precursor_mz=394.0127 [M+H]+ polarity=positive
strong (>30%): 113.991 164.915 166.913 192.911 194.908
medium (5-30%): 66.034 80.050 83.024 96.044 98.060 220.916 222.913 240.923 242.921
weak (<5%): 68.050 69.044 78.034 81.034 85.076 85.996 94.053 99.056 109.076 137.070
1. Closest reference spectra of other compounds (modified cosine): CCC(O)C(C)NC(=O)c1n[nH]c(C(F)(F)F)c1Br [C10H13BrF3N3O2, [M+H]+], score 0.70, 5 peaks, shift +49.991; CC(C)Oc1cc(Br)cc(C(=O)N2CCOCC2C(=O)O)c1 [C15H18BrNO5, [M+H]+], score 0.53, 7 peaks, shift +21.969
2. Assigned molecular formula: C12H11BrF3N5O2
3. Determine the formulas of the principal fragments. 240.923 C5HBrF3N2O+, 220.916 C5BrF2N2O+, 80.050 C5H6N+
4. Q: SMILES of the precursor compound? Cc1noc(CC2(NC(=O)c3n[nH]c(C(F)(F)F)c3Br)CC2)n1
5. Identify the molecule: 4-bromo-N-{1-[(3-methyl-1,2,4-oxadiazol-5-yl)methyl]cyclopropyl}-5-(trifluoromethyl)-1H-pyrazole-3-carboxamide
6. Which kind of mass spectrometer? Bruker timsTOF Pro 2
7. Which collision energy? 60 eV
8. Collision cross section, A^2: 174.1
